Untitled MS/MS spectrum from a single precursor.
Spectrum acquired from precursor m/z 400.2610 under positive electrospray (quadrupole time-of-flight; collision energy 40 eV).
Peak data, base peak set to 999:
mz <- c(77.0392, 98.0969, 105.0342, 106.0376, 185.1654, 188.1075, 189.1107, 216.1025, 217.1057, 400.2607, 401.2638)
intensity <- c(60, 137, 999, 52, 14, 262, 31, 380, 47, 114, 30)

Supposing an [M+H]+ ion, M works out to 400.2610 - 1.0073 = 399.2537 Da.
10 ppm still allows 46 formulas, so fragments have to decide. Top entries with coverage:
C16H33N9OS +2.1 ppm, 96%
C23H33N3O3 +3.8 ppm, 96%
C18H31F2N7O -5.2 ppm, 94%
Fragment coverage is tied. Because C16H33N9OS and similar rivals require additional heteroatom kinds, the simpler C23H33N3O3 is chosen (+3.8 ppm; RDBE 9).
Given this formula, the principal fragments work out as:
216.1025 C13H14NO2+, loss of C10H20N2O
188.1075 C12H14NO+, loss of C11H20N2O2
105.0342 C7H5O+, loss of C16H29N3O2; benzoyl
98.0969 C6H12N+, loss of C17H22N2O3
77.0392 C6H5+, loss of C17H29N3O3; phenyl
In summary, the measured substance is O=C(c1ccccc1)N1CCCC(C(=O)N2CCC(CN3CCOCC3)CC2)C1, of composition C23H33N3O3.
